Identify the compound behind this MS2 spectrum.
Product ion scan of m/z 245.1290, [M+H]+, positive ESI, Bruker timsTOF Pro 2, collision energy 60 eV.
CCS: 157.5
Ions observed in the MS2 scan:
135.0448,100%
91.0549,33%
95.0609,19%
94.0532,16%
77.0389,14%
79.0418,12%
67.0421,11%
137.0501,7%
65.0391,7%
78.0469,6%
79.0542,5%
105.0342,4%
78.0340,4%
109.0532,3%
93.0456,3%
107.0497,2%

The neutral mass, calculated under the [M+H]+ assumption, is 245.1290 - 1.0073 = 244.1217 Da.
Taking C14H16N2O2 from the 12 candidates at 10 ppm (+2.2 ppm error, RDBE 8).
Identify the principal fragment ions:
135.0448 C8H7O2+, loss of C6H10N2
95.0609 C5H7N2+, loss of C9H10O2
94.0532 C5H6N2+, loss of C9H11O2
91.0549 C7H7+, loss of C7H10N2O2; benzyl/tropylium
77.0389 C6H5+, loss of C8H12N2O2; phenyl
Parts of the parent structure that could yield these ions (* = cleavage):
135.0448 *c1cccc(OC)c1OC
95.0609 *Nc1cccnc1
94.0532 *Nc1cccnc1
Spectrum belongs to N-[(2,3-dimethoxyphenyl)methyl]pyridin-3-amine (C14H16N2O2); structure given as c1ccncc1NCc1cccc(OC)c1OC.
